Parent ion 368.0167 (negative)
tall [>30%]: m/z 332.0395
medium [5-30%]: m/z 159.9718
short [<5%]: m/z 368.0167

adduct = [M+Cl]-
candidate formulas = C9H20NO6PS2 (+1.0 ppm), C13H17Cl2N3OS (+1.1 ppm), C19H9ClFN3 (+1.2 ppm), C11H13ClFN5O2S (+3.1 ppm), C11H22Cl2NO2PS (-3.9 ppm); 46 CHNOPSFCl formulas within 5 ppm
formula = C13H17Cl2N3OS
precursor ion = C13H17Cl3N3OS-
fragments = 332.0395 C13H16Cl2N3OS-
smiles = S=C(NCCN1CCOCC1)Nc1ccc(Cl)c(Cl)c1
instrument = Orbitrap ID-X
collision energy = NCE 15/20/60 merged
